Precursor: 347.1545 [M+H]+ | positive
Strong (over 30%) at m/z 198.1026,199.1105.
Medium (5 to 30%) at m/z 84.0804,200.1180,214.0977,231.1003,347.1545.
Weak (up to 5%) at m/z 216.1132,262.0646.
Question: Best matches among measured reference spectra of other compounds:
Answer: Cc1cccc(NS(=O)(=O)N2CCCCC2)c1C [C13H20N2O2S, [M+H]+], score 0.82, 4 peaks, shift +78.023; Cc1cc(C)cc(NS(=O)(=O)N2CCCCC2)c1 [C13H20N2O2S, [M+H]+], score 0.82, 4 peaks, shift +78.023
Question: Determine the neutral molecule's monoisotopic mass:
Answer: 346.1463
Question: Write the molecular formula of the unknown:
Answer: C17H22N4O2S
Question: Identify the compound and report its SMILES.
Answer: C1CCCN(S(=O)(=O)c2ccc(Nc3nc(C)cc(C)n3)cc2)C1
Question: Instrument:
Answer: Orbitrap ID-X
Question: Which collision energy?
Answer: NCE 45%
